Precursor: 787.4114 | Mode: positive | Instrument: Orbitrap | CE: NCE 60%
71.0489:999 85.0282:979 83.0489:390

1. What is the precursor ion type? [M+H]+
2. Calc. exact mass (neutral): 786.4038
3. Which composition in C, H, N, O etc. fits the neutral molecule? C39H62O16
4. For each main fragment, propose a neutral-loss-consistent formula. 85.0282 C4H5O2+, 83.0489 C5H7O+, 71.0489 C4H7O+
5. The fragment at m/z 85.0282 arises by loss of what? C35H58O14
6. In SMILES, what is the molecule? CC(=O)C1=CCC2C3CCC4CC(OC5OC(CO)C(OC6OC(C)C(O)C(O)C6O)C(O)C5OC5OC(CO)C(O)C(O)C5O)CCC4(C)C3CCC12C
